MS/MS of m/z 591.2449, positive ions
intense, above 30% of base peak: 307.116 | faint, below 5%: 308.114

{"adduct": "[2M+Na]+", "formula": "C15H16N4O2", "precursor_ion": "C30H32N8NaO4+", "fragments": "307.116 C15H16N4NaO2+", "instrument": "Bruker timsTOF Pro 2", "collision_energy": "40 eV", "ccs": "243.5"}
